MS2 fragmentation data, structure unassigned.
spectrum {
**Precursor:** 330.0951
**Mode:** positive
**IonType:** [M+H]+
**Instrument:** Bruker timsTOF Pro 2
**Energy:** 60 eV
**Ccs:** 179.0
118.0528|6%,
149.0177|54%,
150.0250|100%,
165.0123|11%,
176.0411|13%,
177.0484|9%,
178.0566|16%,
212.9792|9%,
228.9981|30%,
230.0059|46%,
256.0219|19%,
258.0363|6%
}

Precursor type [M+H]+; M(neutral) = 330.0951 - 1.0073 = 329.0878 Da.
A 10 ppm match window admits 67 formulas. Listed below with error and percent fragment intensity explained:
C13H11N7O4 +1.7 ppm, 94%
C13H19N3O3S2 +3.2 ppm, 100%
C11H16N5O5P -3.3 ppm, 91%
C10H15ClF3N5O2 +3.6 ppm, 100%
C8H11F4N7O3 +5.7 ppm, 97%
Candidate C13H19N3O3S2 preferred (+3.2 ppm, RDBE 6); candidates such as C10H15ClF3N5O2 achieve the same coverage only with more heteroatom kinds.
Proposed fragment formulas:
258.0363 C9H12N3O2S2+, loss of C4H8O
256.0219 C9H10N3O2S2+, loss of C4H10O
230.0059 C7H8N3O2S2+, loss of C6H12O
212.9792 C7H5N2O2S2+, loss of C6H15NO
178.0566 C9H10N2S+, loss of C4H10NO3S
177.0484 C9H9N2S+, loss of C4H11NO3S
176.0411 C9H8N2S+, loss of C4H12NO3S
Bond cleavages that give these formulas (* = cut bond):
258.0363 *Sc1nc2cc(S(N)(=O)=O)ccc2n1CC
256.0219 *Sc1nc2cc(S(N)(=O)=O)ccc2n1CC
230.0059 *Sc1nc2cc(S(N)(=O)=O)ccc2n1*
178.0566 *Sc1nc2cc(*)ccc2n1CC
Correct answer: CCn1c(SCC(C)(C)O)nc2cc(S(N)(=O)=O)ccc21 with formula C13H19N3O3S2
